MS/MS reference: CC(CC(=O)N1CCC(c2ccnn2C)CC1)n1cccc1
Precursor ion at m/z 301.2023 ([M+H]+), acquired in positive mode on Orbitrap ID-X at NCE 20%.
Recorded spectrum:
94.065 47 C6H8N+
136.076 26 C8H10NO+
166.134 67 C9H16N3+
192.113 20 C10H14N3O+
208.145 3 C11H18N3O+
234.161 52 C13H20N3O+
301.203 100 C17H25N4O+
